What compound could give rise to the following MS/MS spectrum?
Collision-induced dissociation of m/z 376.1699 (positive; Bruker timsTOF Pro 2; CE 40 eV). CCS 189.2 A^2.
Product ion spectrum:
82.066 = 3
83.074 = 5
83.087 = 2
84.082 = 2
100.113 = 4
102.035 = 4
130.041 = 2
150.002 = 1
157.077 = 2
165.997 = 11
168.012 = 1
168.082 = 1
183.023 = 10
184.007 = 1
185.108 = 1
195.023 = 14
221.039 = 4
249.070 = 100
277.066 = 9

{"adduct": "[M+H]+", "neutral_mass": "375.1617", "fragments": "277.066 C13H13N2O3S+; 249.070 C12H13N2O2S+; 165.997 C7H4NO2S+", "formula": "C19H25N3O3S", "groups": "amide, nitrile, sulfonamide, benzene ring, piperidine", "smiles": "N#Cc1ccccc1S(=O)(=O)N1CCCC(C(=O)NC2CCCCC2)C1", "name": "1-(2-cyanobenzenesulfonyl)-N-cyclohexylpiperidine-3-carboxamide"}
